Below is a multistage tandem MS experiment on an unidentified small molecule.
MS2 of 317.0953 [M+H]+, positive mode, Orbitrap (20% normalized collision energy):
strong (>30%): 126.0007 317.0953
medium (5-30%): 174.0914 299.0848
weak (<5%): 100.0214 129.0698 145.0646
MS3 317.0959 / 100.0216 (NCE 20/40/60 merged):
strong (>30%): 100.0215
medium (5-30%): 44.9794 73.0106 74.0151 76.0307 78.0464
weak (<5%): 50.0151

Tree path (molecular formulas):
C16H17N2O3S+, minus C12H11NO3 gives C4H6NS+
{"formula": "C16H16N2O3S", "smiles": "n1csc(C(=O)N2CC(C(=O)O)C(c3ccccc3)C2)c1C"}
